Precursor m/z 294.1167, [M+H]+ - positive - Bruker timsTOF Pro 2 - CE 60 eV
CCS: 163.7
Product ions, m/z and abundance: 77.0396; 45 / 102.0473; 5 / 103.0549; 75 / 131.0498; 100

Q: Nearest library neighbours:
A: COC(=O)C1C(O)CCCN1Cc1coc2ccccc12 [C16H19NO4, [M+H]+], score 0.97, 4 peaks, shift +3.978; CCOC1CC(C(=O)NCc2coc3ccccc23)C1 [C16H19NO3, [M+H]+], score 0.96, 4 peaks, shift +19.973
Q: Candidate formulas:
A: C15H17ClFN3 (-0.3 ppm), C15H19NO3S (+2.9 ppm), C13H21F2NS2 (+3.7 ppm); 25 CHNOPSFCl formulas within 10 ppm
Q: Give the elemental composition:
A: C15H19NO3S
Q: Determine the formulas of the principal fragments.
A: 131.0498 C9H7O+; 103.0549 C8H7+; 102.0473 C8H6+; 77.0396 C6H5+
Q: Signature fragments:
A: 77.0396 = phenyl
Q: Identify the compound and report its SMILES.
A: CC1CCN(Cc2coc3ccccc23)CCS1(=O)=O
